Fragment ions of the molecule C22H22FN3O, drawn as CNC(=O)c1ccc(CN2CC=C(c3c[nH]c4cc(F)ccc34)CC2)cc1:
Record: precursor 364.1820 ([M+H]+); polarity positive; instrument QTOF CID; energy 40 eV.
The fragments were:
- above 30% of base peak: 120.082, 148.077 [C9H10NO+]
- 5-30%: 177.104 [C10H13N2O+]
